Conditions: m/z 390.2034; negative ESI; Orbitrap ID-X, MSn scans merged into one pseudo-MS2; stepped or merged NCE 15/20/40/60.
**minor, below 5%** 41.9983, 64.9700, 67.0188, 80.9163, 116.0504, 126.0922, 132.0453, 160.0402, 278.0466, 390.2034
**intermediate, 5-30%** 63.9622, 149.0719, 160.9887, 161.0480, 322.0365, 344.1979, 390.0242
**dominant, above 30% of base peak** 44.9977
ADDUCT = [M+HCOO]-
CANDIDATE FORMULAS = C19H27N3O3 (-0.1 ppm), C17H29F2N3S (+0.5 ppm), C14H28ClN7O (+2.3 ppm), C14H30F3N3OS (-2.8 ppm), C13H28N7O2P (+2.9 ppm); 16 CHNOPSFCl formulas within 5 ppm
FORMULA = C19H27N3O3
PRECURSOR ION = C20H28N3O5-
FRAGMENTS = 344.1979 C19H26N3O3-, 161.0480 C9H7NO2-, 149.0719 C8H9N2O-
SMILES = Cc1cnc2c(c1)N(C(=O)CC(C)NC(=O)C1CCCCC1)CCO2
